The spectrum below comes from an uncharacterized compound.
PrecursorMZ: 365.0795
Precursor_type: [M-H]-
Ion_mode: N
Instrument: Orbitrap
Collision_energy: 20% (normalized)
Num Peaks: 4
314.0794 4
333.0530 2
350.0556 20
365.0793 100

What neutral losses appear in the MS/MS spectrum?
CH3 (a methyl radical) to 350.0556
Elemental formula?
C19H15ClN4O2
Give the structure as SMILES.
COc1c(Cl)cc2c([nH]c3cnccc32)c1NC(=O)c1cccnc1C
